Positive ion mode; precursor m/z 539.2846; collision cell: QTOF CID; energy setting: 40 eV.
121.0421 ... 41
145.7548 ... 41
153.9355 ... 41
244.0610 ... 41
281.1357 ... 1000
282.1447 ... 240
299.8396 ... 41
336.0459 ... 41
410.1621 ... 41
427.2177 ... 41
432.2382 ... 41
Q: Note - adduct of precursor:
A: [2M+Na]+
Q: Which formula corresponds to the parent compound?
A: C14H18N4O
Q: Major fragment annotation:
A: 281.1357 C14H18N4NaO+
Q: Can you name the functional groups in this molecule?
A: methoxy, pyridine
Q: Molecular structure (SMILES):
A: COC1CCCCC1Nc1ccc2nccnc2n1
